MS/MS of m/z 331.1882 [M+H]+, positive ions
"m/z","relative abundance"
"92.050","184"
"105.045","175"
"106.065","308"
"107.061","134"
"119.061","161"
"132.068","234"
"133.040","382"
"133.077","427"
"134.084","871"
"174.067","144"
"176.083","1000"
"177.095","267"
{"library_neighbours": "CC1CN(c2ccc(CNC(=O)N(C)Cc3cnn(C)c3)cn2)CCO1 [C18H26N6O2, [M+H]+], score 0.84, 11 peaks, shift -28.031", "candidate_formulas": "C16H22N6O2 (+1.5 ppm), C13H23FN6O3 (-1.9 ppm), C21H27FS (-2.5 ppm), C8H27ClN10S (-6.1 ppm), C11H28FN4O4P (-7.0 ppm); 36 CHNOPSFCl formulas within 10 ppm", "formula": "C16H22N6O2", "precursor_ion": "C16H23N6O2+", "smiles": "CCn1cc(NC(=O)NCc2ccc(N3CCOCC3)nc2)cn1", "name": "3-(1-ethyl-1H-pyrazol-4-yl)-1-{[6-(morpholin-4-yl)pyridin-3-yl]methyl}urea", "instrument": "Bruker timsTOF Pro 2", "collision_energy": "60 eV", "ccs": "190.6"}
